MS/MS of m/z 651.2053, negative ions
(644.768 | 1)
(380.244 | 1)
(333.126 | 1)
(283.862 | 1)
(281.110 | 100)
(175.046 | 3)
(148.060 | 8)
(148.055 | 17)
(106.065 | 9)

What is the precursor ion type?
[2M-H]-
Neutral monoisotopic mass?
326.1067
State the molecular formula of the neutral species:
C18H15FN2O3
Predicted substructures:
carboxylic acid, amide, benzene ring, indole, aryl fluoride
Translate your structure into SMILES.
O=C(O)Cc1cccc(NC(=O)Cc2c[nH]c3ccc(F)cc23)c1
Instrument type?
Bruker timsTOF Pro 2
Which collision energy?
60 eV
Collision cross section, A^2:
284.3
